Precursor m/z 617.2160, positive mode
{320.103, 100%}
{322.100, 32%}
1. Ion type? [2M+Na]+
2. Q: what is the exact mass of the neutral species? 297.1132
3. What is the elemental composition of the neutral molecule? C15H20ClNO3
4. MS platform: Bruker timsTOF Pro 2
5. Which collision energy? stepped 20/40/60 eV
6. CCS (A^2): 256.8
